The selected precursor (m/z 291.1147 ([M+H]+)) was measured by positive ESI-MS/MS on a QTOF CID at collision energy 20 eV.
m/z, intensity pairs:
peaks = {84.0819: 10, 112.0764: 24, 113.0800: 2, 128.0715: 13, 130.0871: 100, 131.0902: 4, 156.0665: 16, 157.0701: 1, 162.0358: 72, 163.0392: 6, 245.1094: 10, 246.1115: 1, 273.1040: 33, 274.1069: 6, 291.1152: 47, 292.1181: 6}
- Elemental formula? C15H15FN2O3
- Output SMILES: c1cc(F)c2cc(C(=O)N3CCCC(C(=O)O)C3)[nH]c2c1
